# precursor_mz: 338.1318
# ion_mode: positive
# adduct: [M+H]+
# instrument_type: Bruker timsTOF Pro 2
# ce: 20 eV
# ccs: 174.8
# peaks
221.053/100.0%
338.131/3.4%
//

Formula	C16H17F2N3O3
Fragments	221.053 C11H7F2N2O+
Groups	ester, amide, methoxy, benzene ring, pyrazole, aryl fluoride
Smiles	COC(=O)CCCNC(=O)c1cn(C)nc1-c1ccc(F)cc1F
